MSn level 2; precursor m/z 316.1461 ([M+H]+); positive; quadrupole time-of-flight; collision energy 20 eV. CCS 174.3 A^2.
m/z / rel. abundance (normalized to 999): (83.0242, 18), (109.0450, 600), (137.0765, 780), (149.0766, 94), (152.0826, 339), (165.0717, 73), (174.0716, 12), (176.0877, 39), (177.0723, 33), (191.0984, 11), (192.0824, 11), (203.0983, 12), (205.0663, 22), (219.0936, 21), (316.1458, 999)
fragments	137.0765 C9H10F+; 109.0450 C7H6F+
diagnostic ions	109.0450 = fluorobenzyl
formula	C17H18FN3O2
rdbe	10
groups	benzene ring, aryl fluoride
smiles	C(C)(Cc1cccc(F)c1)c1nc(-c2coc(CCC)n2)no1
